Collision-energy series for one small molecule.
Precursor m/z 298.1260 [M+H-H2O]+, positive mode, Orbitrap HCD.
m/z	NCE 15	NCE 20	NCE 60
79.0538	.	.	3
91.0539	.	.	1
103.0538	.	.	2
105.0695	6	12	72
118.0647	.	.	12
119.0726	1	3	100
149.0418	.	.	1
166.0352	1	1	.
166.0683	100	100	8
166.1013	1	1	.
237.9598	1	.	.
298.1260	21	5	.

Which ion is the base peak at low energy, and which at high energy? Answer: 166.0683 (C9H12NS+) and 119.0726 (C8H9N+), respectively.
Q: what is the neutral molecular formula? C18H21NO2S. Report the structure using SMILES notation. CSc1ccc(C(O)CNC(=O)Cc2cccc(C)c2)cc1.
